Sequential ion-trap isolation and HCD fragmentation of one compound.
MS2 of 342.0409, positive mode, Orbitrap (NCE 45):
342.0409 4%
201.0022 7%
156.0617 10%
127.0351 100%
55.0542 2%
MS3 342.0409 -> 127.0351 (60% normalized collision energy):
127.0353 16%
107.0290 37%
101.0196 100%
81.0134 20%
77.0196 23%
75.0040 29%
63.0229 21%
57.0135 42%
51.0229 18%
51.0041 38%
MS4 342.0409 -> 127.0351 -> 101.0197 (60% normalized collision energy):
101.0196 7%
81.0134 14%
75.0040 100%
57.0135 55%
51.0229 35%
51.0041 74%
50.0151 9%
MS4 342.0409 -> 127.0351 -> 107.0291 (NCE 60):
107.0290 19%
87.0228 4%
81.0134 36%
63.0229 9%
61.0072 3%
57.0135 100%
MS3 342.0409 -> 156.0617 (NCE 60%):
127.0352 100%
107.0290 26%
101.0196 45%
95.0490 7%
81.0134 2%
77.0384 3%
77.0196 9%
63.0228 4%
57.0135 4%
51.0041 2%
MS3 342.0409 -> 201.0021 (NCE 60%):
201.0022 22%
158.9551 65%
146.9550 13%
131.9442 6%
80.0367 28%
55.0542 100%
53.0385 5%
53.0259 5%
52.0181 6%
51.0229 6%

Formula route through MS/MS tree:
C14H15BrF2N3+ -(C7H10BrN3)-> C7H5F2+ -(C2H2)-> C5H3F2+
C14H15BrF2N3+ -(C7H10BrN3)-> C7H5F2+ -(FH)-> C7H4F+
C14H15BrF2N3+ -(C6H7BrN2)-> C8H8F2N+
C14H15BrF2N3+ -(C7H5F2N)-> C7H10BrN2+
- How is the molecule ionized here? [M+H]+
- What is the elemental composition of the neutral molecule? C14H14BrF2N3
- 2D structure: Fc1ccc(CN2CC(Cn3cc(Br)cn3)C2)cc1F
